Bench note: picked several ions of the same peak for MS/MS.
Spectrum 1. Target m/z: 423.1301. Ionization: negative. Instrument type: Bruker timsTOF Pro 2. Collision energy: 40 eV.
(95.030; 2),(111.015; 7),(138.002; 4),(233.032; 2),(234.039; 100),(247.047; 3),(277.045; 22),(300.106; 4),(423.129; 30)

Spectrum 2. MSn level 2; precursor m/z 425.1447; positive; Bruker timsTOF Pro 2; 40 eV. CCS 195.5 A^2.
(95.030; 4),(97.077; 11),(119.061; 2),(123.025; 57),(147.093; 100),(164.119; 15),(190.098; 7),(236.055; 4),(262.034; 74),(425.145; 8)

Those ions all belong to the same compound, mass 424.1374 from 423.1301 as [M-H]-, 424.1374 from 425.1447 as [M+H]+.
Anyone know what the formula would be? C22H21FN4O2S
What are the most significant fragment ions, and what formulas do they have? from the [M-H]- precursor, 277.045 C13H10FN2O2S-, 234.039 C12H9FNOS-, 138.002 C6H4NOS-
Please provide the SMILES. C(=O)(Nc1cc(C)c(C(=O)NCCc2cnc(C3CC3)nc2)s1)c1cccc(F)c1
